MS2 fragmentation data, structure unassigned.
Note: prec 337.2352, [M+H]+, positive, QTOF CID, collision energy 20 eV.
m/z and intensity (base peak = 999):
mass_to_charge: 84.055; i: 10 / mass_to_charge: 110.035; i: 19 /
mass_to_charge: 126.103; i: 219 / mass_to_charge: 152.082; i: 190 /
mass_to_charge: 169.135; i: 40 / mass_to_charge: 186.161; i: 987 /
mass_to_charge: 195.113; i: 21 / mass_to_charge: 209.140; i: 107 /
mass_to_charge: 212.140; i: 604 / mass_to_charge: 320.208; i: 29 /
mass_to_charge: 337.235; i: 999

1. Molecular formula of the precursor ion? C16H29N6O2+
2. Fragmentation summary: 212.140 C10H18N3O2+, 186.161 C9H20N3O+, 126.103 C6H12N3+
3. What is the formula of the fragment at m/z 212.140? C10H18N3O2+
4. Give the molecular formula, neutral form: C16H28N6O2
5. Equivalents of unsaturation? 6
6. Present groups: amide, tertiary amine, urea, piperidine, pyrazole
7. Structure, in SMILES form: CC(C)n1nccc1NC(=O)NCCCN1CCC(C(N)=O)CC1
8. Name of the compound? 1-[3-({[1-(propan-2-yl)-1H-pyrazol-5-yl]carbamoyl}amino)propyl]piperidine-4-carboxamide
